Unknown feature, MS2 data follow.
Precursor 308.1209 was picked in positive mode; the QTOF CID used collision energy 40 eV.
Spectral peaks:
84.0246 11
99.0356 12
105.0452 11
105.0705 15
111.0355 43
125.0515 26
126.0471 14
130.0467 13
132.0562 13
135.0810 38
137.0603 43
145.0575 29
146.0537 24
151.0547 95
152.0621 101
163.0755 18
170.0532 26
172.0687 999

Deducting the [M+H]+ adduct from the precursor gives 308.1209 - 1.0073 = 307.1136 Da.
Taking C15H15F2N3O2 from the 38 candidates at 10 ppm (+1.3 ppm error, RDBE 9).
Which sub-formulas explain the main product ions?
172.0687 C7H8F2N3+, loss of C8H8O2
152.0621 C7H7FN3+, loss of C8H9FO2
137.0603 C8H9O2+, loss of C7H7F2N3
111.0355 C5H4FN2+, loss of C10H12FNO2
Assigned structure COc1ccc2c(c1)OCCN(c1nccc(C(F)F)n1)C2; molecular formula C15H15F2N3O2.
